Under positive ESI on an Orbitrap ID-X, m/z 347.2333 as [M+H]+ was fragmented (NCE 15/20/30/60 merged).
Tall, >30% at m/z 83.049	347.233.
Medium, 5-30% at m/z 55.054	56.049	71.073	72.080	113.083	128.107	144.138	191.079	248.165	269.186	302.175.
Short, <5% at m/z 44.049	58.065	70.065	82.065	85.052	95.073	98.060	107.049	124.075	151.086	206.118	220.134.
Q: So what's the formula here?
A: C20H30N2O3
Q: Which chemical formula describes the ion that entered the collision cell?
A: C20H31N2O3+
Q: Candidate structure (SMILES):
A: N1(CC)CCN(C(=O)COc2cccc(C(C)C)c2)CC12CCOC2
